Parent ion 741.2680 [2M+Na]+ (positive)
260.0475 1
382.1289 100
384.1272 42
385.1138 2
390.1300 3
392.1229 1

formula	C19H22ClN3O2
fragments	382.1289 C19H22ClN3NaO2+
smiles	C1CCCC1N(Cc1ccccc1Cl)C(=O)c1ccc(=O)n(CC)n1
instrument	Bruker timsTOF Pro 2
collision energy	40 eV
ccs	273.3
